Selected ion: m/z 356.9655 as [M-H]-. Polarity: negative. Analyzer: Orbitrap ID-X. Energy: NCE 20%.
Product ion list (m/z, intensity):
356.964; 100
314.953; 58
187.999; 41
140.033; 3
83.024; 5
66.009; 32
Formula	C11H11BrN4O3S
Smiles	CC(=O)Nc1n[nH]c(S(=O)(=O)Cc2ccc(Br)cc2)n1
